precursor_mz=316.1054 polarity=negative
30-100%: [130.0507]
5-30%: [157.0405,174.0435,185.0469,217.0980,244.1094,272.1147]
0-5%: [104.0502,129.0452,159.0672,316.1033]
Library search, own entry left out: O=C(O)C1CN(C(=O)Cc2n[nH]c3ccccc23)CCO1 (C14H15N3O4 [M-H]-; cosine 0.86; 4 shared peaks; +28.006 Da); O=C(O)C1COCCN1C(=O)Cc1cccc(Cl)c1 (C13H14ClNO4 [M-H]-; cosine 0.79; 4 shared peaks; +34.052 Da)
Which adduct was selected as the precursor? [M-H]-
What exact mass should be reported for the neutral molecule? 317.1124
Candidate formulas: C14H15N5O4 (+0.9 ppm), C12H17F2N5OS (+1.5 ppm), C10H19F3N3O3P (+3.4 ppm), C13H19NO8 (+5.1 ppm), C10H23NO8S (-5.6 ppm); 46 CHNOPSFCl formulas within 10 ppm
Neutral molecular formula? C14H15N5O4
Top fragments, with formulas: 272.1147 C13H14N5O2-; 185.0469 C9H5N4O-; 130.0507 C5H8NO3-
Please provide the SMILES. O1CCN(C(=O)Cc2ccc(-n3cnnn3)cc2)C(C(=O)O)C1
Instrument: Bruker timsTOF Pro 2
Which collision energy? 20 eV
CCS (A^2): 185.9
